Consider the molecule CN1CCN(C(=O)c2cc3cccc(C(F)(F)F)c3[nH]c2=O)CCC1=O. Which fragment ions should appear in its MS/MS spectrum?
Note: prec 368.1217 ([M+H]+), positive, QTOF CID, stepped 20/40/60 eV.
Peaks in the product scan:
111.0920:10[C6H11N2+] 112.0760:55[C6H10NO+] 164.0313:14 192.0262:31 219.0373:36 220.0209:24[C11H4F2NO2+] 240.0273:50[C11H5F3NO2+] 283.0693:50[C13H10F3N2O2+] 296.1009:32[C14H13F3N3O+] 297.0974:10 326.1112:9[C15H15F3N3O2+] 368.1222:100[C17H17F3N3O3+]
